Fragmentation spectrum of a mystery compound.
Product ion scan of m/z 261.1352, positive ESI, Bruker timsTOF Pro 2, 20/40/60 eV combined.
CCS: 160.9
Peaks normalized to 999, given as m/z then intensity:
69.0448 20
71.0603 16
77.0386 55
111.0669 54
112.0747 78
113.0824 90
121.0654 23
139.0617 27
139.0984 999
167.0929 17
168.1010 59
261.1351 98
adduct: [M+H]+
formula: C13H16N4O2
smiles: c1cccc(OC(C)C(=O)Nc2nc(C)nn2C)c1
